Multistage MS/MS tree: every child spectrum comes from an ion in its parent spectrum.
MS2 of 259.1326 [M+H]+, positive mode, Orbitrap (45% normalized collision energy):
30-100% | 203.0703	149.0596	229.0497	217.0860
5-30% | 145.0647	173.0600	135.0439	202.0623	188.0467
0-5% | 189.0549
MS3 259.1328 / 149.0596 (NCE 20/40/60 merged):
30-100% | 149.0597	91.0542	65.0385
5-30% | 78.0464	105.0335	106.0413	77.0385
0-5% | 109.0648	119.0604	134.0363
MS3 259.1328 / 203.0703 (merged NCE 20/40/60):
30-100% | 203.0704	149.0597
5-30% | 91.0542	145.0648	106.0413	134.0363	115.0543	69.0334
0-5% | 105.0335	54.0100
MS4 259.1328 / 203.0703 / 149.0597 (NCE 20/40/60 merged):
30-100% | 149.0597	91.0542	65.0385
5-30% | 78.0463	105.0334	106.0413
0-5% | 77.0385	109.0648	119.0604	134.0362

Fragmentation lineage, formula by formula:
C16H19O3+, minus C7H10O gives C9H9O2+
C16H19O3+, minus C4H8 gives C12H11O3+, minus C3H2O gives C9H9O2+
From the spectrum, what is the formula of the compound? C16H18O3
Resolved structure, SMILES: C=CC(C)(C)c1c(OC)oc2cccc(C)c2c1=O
